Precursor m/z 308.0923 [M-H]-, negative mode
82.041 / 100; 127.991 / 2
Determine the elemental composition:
C13H16ClN5O2
Annotated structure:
CCOc1ncc(C(=O)NCCn2cnnc2C)cc1Cl
Instrument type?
Bruker timsTOF Pro 2
Collision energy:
60 eV
CCS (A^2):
178.1
